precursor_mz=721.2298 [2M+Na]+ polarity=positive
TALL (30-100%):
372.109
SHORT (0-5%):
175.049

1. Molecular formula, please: C17H20ClN3O3
2. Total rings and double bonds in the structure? 9
3. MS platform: Bruker timsTOF Pro 2
4. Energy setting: stepped 20/40/60 eV
5. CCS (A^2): 270.1
